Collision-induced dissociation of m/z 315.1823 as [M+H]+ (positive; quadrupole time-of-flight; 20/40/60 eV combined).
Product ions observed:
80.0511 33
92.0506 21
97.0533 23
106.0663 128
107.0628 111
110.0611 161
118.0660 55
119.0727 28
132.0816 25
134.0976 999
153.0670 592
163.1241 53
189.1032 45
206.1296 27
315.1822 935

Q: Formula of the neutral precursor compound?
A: C17H22N4O2
Q: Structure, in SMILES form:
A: Cc1cc(CCNC(=O)N2CC(C)(C)C2c2cccnc2)on1
Q: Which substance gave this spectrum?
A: 3,3-dimethyl-N-[2-(3-methyl-1,2-oxazol-5-yl)ethyl]-2-(pyridin-3-yl)azetidine-1-carboxamide
